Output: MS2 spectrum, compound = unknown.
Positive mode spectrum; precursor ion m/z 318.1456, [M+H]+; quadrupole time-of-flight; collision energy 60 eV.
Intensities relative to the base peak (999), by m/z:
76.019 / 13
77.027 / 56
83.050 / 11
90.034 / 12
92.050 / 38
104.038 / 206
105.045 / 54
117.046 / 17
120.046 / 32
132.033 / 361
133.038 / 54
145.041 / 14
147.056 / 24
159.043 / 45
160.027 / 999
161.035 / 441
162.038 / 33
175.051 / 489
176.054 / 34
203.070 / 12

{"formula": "C16H19N3O4", "smiles": "COc1cccn2ncc(C(=O)N3CCOCC34CCOC4)c12"}
